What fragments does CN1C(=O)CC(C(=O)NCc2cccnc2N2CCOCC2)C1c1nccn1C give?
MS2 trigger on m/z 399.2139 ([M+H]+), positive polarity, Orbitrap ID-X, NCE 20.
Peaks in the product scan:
124.0867	13	C6H10N3+
165.1020	27	C9H13N2O+
177.1021	100	C10H13N2O+
180.1129	3	C9H14N3O+
194.1285	8	C10H16N3O+
206.0923	17	C10H12N3O2+
235.1188	75	C11H15N4O2+
276.1340	7	C14H18N3O3+
368.1709	3	C19H22N5O3+
399.2130	61	C20H27N6O3+
